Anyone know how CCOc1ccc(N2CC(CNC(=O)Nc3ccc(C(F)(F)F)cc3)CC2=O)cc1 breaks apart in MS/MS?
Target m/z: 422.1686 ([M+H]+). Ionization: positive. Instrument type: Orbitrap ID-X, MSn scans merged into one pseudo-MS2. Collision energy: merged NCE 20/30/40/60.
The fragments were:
[
422.1688 | 14 C21H23F3N3O3+
261.1235 | 100 C14H17N2O3+
235.1443 | 36 C13H19N2O2+
162.0526 | 14 C7H7F3N+
150.0914 | 11 C9H12NO+
137.0835 | 15 C8H11NO+
122.0600 | 12 C7H8NO+
109.0521 | 17 C6H7NO+
]
